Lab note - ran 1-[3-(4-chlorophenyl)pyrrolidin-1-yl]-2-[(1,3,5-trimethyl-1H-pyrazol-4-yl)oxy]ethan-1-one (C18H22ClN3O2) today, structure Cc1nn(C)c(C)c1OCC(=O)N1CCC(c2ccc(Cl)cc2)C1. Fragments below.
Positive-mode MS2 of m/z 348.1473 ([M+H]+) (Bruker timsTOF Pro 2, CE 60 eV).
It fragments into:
<peaks>
125.0157 : 100
130.0779 : 87
129.0703 : 54
153.0346 : 48
138.0237 : 38
165.0469 : 29
128.0626 : 26
115.0547 : 22
103.0547 : 20
109.0764 : 19
97.0765 : 15
125.0709 : 15
117.0700 : 11
127.0875 : 11
127.0545 : 9
180.0580 : 9
</peaks>
